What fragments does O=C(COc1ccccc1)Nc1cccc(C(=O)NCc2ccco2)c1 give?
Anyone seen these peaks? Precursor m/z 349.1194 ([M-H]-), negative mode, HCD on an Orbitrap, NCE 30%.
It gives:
349.1183,4(C20H17N2O4-)  291.1129,100  256.0605,5(C14H10NO4-)  255.0765,4(C14H11N2O3-)  216.0655,23  93.0339,31(C6H5O-)  41.9980,3(CNO-)
